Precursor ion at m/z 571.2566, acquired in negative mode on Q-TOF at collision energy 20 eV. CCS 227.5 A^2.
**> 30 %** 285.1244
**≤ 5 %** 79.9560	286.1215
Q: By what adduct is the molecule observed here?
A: [2M-H]-
Q: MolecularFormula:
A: C16H18N2O3
